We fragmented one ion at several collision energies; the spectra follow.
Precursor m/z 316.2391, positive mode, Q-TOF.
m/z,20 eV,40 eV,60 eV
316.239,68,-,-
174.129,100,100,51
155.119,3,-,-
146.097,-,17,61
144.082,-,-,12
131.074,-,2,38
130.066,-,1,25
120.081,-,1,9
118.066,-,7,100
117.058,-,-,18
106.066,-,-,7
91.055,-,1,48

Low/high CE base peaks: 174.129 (C12H16N+) / 118.066 (C8H8N+).
1. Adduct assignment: [M+H]+
2. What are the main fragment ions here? 174.129 C12H16N+, 146.097 C10H12N+, 144.082 C10H10N+, 131.074 C9H9N+, 130.066 C9H8N+, 118.066 C8H8N+, 117.058 C8H7N+, 91.055 C7H7+
3. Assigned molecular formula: C19H29N3O
4. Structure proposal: CN(Cc1ccccc1N1CCCCC1)C(=O)NC1CCCC1
